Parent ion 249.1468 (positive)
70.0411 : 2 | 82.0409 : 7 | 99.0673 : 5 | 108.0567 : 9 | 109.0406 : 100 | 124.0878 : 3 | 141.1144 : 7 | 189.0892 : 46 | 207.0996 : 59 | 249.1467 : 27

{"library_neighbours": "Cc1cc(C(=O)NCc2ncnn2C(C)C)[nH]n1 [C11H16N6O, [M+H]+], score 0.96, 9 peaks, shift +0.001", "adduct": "[M+H]+", "formula": "C11H16N6O", "neutral_losses": "C3H6 (propene) to 207.0996", "smiles": "Cc1cc(C(=O)NCc2nncn2C(C)C)[nH]n1", "instrument": "Bruker timsTOF Pro 2", "collision_energy": "stepped 20/40/60 eV", "ccs": "158.6"}
